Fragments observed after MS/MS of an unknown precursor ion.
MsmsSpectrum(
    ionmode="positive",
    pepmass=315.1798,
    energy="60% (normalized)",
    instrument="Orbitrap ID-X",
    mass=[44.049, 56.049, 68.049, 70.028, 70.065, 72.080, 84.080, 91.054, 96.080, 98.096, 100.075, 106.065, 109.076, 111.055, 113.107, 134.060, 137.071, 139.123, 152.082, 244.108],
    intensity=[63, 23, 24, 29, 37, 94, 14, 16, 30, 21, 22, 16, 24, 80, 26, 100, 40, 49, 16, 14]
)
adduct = [M+H]+
formula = C17H22N4O2
smiles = CCN1CCN(c2cc(=O)n(-c3cccc(C)c3)c(=O)[nH]2)CC1
